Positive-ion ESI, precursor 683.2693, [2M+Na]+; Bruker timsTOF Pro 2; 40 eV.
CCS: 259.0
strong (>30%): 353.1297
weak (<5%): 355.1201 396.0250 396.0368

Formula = C18H22N2O2S
Fragments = 353.1297 C18H22N2NaO2S+
